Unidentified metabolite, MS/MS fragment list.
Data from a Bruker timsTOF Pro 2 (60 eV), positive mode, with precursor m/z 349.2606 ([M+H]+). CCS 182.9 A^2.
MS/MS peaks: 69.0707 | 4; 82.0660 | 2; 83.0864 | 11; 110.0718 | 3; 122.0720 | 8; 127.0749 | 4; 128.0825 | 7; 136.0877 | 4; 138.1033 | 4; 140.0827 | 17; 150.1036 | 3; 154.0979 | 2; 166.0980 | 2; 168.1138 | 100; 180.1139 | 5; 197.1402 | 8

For [M+H]+ the neutral molecule weighs 349.2606 - 1.0073 = 348.2533.
Formula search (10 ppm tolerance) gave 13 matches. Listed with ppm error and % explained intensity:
C12H32N10S +0.3 ppm, 92%
C19H32N4O2 +2.3 ppm, 100%
C17H37N2O3P -2.5 ppm, 100%
C12H29FN10O +6.7 ppm, 96%
Equal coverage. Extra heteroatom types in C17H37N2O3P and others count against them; C19H32N4O2 stands (+2.3 ppm, RDBE 6).
Sub-formulas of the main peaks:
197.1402 C9H17N4O+, loss of C10H16O
180.1139 C9H14N3O+, loss of C10H19NO
168.1138 C8H14N3O+, loss of C11H19NO
140.0827 C6H10N3O+, loss of C13H23NO
138.1033 C7H12N3+, loss of C12H21NO2
128.0825 C5H10N3O+, loss of C14H23NO
122.0720 C6H8N3+, loss of C13H25NO2
83.0864 C6H11+, loss of C13H22N4O2
69.0707 C5H9+, loss of C14H24N4O2
Taken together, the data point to (4-methyl-5-{1-[1-(2-methylpropyl)cyclopentanecarbonyl]piperidin-3-yl}-4H-1,2,4-triazol-3-yl)methanol (C19H32N4O2; n1nc(C2CCCN(C(=O)C3(CC(C)C)CCCC3)C2)n(C)c1CO).
